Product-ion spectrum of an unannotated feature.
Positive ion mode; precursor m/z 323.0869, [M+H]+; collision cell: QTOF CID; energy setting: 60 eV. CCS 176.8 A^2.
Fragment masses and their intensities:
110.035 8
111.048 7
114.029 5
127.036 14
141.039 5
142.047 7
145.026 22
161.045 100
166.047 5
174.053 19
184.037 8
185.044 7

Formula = C13H9F3N6O
Smiles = O=C(Nc1cc[nH]n1)c1cn(-c2cccc(C(F)(F)F)c2)nn1
